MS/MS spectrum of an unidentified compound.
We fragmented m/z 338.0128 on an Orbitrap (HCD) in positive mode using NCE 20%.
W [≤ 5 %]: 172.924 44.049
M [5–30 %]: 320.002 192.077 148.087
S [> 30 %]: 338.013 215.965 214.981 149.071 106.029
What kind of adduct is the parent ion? [M+H]+. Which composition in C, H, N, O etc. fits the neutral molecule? C13H12BrN3O3. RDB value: 9. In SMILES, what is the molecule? O=C(NCCNC(=O)c1ccc(Br)o1)c1cccnc1.
